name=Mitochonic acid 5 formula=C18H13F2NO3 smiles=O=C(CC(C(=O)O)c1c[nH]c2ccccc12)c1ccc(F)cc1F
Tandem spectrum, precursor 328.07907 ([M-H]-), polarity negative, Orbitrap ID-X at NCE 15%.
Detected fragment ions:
Strong [> 30 %]: [116.05014]
Medium [5–30 %]: [211.02057,264.08194,284.08817]
Weak [≤ 5 %]: [191.01443,308.07187]
